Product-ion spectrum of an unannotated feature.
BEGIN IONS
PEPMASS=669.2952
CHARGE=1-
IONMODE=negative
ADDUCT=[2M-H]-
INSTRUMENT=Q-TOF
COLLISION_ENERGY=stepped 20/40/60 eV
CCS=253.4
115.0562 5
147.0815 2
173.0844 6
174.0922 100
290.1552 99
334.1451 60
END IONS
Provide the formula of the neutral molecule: C21H21NO3. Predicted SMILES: O=C(O)Cc1cccc(C(=O)N(C2CC2)C2CCc3ccccc32)c1.
